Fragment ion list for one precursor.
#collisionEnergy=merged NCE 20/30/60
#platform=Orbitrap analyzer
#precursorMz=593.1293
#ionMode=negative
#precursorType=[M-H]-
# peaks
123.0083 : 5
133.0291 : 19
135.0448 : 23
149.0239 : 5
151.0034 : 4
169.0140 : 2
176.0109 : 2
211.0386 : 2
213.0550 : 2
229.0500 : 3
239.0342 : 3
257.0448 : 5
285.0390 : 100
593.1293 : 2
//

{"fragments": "285.0390 C15H9O6-; 135.0448 C8H7O2-; 133.0291 C8H5O2-", "formula": "C30H26O13", "groups": "ester; phenol; alcohol; glycoside; benzene ring", "smiles": "O=C(C=Cc1ccc(O)cc1)OCC1OC(Oc2ccc3c(=O)cc(-c4ccc(O)c(O)c4)oc3c2O)C(O)C(O)C1O"}
